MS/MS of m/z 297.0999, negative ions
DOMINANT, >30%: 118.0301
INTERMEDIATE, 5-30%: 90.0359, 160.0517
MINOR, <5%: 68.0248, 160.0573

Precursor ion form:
[M-H]-
Composition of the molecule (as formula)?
C15H14N4O3
Interpreted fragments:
160.0517 C8H6N3O-; 118.0301 C7H4NO-; 90.0359 C6H4N-
Which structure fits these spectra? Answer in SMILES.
O=C(COc1ccccc1-c1nnc[nH]1)NCc1ccco1
Which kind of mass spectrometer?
Bruker timsTOF Pro 2
Energy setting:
60 eV
Collision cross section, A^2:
173.1
